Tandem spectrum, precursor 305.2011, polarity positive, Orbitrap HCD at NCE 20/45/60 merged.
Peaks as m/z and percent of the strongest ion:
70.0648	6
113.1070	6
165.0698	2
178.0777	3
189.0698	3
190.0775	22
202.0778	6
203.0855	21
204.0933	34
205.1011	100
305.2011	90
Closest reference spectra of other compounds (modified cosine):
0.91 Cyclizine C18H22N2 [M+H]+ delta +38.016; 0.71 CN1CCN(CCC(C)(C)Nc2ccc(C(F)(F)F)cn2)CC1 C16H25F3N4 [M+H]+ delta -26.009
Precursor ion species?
[M+H]+
Formulas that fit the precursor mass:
C21H24N2 (-0.4 ppm), C11H22F2N8 (+0.9 ppm), C8H23F3N8O (-2.9 ppm), C18H25FN2O (-4.2 ppm); 6 CHNOPSFCl formulas within 5 ppm
Formula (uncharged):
C21H24N2
Annotated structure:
CN1CCN(CC2c3ccccc3C=Cc3ccccc32)CC1
